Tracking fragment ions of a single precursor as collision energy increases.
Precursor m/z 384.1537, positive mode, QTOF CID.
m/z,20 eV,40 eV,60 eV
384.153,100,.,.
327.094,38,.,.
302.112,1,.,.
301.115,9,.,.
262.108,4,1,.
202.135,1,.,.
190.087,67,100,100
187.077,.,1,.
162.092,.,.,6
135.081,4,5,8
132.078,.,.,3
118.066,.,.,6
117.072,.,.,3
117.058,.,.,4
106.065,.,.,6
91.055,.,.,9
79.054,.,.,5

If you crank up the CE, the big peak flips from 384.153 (C18H23N3NaO5+) to 190.087 (C11H12NO2+).
Fragmented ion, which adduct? [M+Na]+. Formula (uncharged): C18H23N3O5. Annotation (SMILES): C(=O)(NC(=O)C(C)OC(=O)c1ccc(N2CCOCC2)cc1)NC1CC1.
